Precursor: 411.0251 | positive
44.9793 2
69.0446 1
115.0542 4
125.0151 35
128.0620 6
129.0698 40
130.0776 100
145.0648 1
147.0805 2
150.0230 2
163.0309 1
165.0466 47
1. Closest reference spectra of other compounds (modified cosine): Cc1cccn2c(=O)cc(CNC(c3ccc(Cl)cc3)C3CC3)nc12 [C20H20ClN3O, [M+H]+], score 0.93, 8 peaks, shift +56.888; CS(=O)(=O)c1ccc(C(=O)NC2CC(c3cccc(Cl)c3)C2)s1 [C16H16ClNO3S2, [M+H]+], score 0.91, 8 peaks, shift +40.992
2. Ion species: [M+H]+
3. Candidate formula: C19H17Cl3N2S
4. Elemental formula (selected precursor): C19H18Cl3N2S+
5. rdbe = 11
6. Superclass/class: Benzenoids > Benzene and substituted derivatives > Phenylbutylamines
7. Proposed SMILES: Clc1ccc(CCC(Cn2ccnc2)Sc2c(Cl)cccc2Cl)cc1
8. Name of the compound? Butoconazole
9. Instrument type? Orbitrap ID-X
10. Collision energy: NCE 60%
